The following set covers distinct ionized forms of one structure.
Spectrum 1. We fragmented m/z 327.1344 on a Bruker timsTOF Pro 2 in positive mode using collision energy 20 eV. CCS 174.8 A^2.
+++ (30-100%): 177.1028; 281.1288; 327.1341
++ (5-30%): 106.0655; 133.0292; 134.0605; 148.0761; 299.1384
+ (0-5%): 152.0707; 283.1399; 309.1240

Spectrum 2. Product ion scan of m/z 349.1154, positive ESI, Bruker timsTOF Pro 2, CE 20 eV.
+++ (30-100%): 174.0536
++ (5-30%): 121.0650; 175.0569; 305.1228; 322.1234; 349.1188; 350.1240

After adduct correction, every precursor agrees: 326.1271 from 327.1344 as [M+H]+; 326.1262 from 349.1154 as [M+Na]+.
formula: C18H18N2O4
fragments: from the [M+Na]+ precursor, 174.0536 C8H9NNaO2+; 121.0650 C8H9O+
smiles: Cc1cc(C)nc(C(=O)N2CCOc3ccccc3C2C(=O)O)c1
